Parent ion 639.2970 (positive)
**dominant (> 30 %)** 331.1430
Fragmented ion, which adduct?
[2M+Na]+
Anyone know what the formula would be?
C16H21FN2O3
Main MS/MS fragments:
331.1430 C16H21FN2NaO3+
Which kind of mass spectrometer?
Bruker timsTOF Pro 2
Which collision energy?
stepped 20/40/60 eV
Collision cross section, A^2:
242.9
